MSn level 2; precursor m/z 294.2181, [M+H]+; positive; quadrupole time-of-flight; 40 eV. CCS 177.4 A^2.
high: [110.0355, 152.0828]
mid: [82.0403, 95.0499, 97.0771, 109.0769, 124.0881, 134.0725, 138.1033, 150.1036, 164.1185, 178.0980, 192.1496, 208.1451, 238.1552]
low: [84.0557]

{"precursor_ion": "C16H28N3O2+", "fragments": "238.1552 C12H20N3O2+, 178.0980 C9H12N3O+, 152.0828 C7H10N3O+, 124.0881 C6H10N3+, 95.0499 C6H7O+", "neutral_losses": "C4H8 (butene) to 238.1552", "formula": "C16H27N3O2", "smiles": "CC(C)Cn1ncc(NC(=O)C(O)C2CCC2)c1C(C)C"}
